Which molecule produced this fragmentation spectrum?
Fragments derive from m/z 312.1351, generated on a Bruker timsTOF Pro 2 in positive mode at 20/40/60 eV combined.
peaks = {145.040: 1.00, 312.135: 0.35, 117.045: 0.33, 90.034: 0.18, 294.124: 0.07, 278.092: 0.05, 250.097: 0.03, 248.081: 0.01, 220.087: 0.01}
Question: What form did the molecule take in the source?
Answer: [M+H]+
Question: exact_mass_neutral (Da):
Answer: 311.1270
Question: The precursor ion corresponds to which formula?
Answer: C17H18N3O3+
Question: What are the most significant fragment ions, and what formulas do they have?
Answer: 294.124 C17H16N3O2+, 278.092 C16H12N3O2+, 145.040 C8H5N2O+, 117.045 C7H5N2+
Question: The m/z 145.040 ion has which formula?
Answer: C8H5N2O+
Question: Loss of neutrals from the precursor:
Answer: H2O (water) to 294.124
Question: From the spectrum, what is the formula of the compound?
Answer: C17H17N3O3
Question: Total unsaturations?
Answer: 11
Question: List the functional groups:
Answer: amide, methoxy, benzene ring, pyridine, imidazole
Question: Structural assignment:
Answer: COc1cc(C)c(NC(=O)c2cn3ccccc3n2)cc1OC
